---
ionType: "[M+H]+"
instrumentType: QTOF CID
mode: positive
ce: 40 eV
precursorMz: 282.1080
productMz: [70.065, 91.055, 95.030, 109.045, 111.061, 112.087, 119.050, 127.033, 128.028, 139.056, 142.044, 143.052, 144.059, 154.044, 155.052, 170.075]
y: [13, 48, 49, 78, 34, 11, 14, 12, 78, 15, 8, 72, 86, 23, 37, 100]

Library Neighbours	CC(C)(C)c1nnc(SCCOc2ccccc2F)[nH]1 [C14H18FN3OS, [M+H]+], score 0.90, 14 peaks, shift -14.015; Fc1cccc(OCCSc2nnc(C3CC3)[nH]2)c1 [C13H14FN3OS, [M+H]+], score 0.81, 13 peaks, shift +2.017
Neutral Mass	281.0998
Formula	C13H16FN3OS
Precursor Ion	C13H17FN3OS+
Smiles	c1cc(OCCSc2nnc(C(C)C)[nH]2)ccc1F
